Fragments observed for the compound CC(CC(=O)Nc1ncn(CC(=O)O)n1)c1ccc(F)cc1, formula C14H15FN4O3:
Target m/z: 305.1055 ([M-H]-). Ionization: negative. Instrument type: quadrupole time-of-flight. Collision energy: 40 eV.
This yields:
strong (>30%): 97.053 180.083 205.079
medium (5-30%): 68.026 163.057
weak (<5%): 68.029 148.032 148.035
